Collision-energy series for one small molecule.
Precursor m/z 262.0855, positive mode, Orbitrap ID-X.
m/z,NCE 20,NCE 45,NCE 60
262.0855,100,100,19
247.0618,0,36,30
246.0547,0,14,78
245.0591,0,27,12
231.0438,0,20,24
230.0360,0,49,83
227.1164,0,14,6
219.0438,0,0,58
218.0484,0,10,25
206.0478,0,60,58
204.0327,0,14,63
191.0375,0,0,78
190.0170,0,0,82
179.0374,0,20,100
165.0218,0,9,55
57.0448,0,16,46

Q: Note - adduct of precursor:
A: [M+H]+
Q: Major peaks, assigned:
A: 247.0618 C11H10ClN5+; 246.0547 C11H9ClN5+; 245.0591 C12H10ClN4+; 231.0438 C11H8ClN4+; 230.0360 C11H7ClN4+; 227.1164 C12H13N5+; 165.0218 C8H6ClN2+
Q: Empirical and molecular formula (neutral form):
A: C12H12ClN5
Q: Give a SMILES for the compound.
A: Cn1ncc(-c2nc3cc(Cl)ccc3n2C)c1N
